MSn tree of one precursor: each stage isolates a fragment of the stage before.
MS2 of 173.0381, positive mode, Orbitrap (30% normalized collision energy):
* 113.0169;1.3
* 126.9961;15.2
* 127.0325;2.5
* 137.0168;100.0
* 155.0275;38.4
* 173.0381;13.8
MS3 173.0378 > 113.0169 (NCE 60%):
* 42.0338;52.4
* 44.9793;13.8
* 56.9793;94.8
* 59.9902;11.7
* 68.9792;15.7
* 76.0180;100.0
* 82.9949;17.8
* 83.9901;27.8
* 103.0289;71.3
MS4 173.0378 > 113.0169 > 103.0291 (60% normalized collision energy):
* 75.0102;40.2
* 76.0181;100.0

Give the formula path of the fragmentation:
C6H9N2O2S+ -(C2H4O2)-> C4H5N2S+
adduct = [M+H]+
formula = C6H8N2O2S
smiles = s1cnc(C(=O)O)c1NCC
